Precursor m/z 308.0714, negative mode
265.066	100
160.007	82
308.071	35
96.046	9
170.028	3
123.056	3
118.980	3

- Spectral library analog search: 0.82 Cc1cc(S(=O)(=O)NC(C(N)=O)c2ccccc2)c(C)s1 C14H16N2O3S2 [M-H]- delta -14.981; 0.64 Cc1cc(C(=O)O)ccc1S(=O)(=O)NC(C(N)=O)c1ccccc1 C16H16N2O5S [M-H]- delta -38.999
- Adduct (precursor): [M-H]-
- What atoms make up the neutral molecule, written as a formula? C13H15N3O4S
- Product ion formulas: 265.066 C12H13N2O3S-, 160.007 C5H6NO3S-, 96.046 C5H6NO-
- How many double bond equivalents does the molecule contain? 8
- Substructure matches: amide, sulfonamide, benzene ring
- Assigned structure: Cc1noc(C)c1S(=O)(=O)NC(C(N)=O)c1ccccc1
- MS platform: Bruker timsTOF Pro 2
- Collision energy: 20 eV
- Collision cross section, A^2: 163.7
